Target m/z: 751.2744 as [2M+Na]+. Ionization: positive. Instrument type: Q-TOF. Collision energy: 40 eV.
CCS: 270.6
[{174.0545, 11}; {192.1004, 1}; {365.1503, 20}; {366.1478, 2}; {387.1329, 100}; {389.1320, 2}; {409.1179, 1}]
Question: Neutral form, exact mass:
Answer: 364.1423
Question: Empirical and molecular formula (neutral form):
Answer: C21H20N2O4
Question: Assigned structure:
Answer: O=C(O)C1CN(C(=O)CN2Cc3ccccc3C2=O)CC1c1ccccc1
